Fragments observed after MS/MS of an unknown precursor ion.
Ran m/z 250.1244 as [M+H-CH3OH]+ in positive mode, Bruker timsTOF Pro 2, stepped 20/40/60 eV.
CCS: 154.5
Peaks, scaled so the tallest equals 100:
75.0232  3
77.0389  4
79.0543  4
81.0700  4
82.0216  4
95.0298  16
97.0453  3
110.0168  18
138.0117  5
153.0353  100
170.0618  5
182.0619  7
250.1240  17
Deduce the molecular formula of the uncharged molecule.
C15H20FNO3
Structure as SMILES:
O(C)CC1(CCNC(=O)c2cc(F)ccc2OC)CC1
